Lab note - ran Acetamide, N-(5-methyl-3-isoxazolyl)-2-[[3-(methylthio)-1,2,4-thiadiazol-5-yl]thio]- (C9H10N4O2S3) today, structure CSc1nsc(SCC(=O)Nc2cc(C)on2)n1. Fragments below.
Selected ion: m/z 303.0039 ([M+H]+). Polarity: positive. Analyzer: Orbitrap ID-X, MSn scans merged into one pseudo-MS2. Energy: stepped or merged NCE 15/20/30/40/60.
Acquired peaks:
| m/z | rel. int. |
|---|---|
| 44.979 | 22 |
| 63.944 | 17 |
| 99.055 | 11 |
| 103.962 | 78 |
| 131.957 | 10 |
| 176.961 | 24 |
| 204.956 | 100 |
| 303.004 | 19 |
